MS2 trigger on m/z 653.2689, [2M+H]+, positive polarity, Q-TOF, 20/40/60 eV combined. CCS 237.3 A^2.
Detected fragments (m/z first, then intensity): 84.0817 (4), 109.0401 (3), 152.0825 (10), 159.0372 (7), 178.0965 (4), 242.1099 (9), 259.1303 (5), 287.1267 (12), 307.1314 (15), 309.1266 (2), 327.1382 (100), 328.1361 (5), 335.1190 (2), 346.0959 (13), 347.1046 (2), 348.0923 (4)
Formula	C13H16F2N6O2
Fragments	307.1314 C13H16FN6O2+; 259.1303 C12H15N6O+; 242.1099 C11H14F2N3O+
Diagnostic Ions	84.0817 = tetrahydropyridinium (piperidine type)
Rdbe	8
Smiles	Cc1cc(C(=O)N2CCCCC2c2nc(=O)[nH][nH]2)nn1C(F)F
